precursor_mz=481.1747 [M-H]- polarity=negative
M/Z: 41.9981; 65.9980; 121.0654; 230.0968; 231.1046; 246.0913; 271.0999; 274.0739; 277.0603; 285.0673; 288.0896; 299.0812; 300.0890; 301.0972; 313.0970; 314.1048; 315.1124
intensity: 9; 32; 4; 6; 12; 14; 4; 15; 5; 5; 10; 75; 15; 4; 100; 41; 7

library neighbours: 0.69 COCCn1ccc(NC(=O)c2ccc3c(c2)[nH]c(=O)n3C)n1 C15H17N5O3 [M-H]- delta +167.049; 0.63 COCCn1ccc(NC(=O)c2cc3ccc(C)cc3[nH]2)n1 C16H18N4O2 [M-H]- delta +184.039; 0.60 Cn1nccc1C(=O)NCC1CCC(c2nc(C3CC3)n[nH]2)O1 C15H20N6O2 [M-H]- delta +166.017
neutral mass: 482.1842
candidate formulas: C23H29F6O2P (+2.2 ppm), C32H31ClS (-3.2 ppm), C29H26N2O5 (-4.6 ppm); 158 CHNOPSFCl formulas within 5 ppm
formula: C29H26N2O5
precursor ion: C29H25N2O5-
fragments: 315.1124 C20H15N2O2-, 313.0970 C20H13N2O2-, 299.0812 C19H11N2O2-, 271.0999 C19H13NO-, 246.0913 C17H12NO-, 121.0654 C8H9O-, 65.9980 C3NO-, 41.9981 CNO-
rdbe: 18
groups: carboxylic acid; carbamate; benzene ring
smiles: Cc1noc(-c2ccc(-c3ccc(C4(C(=O)O)CC4)cc3)cc2)c1NC(=O)OC(C)c1ccccc1
instrument: Orbitrap ID-X
collision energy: 60% (normalized)
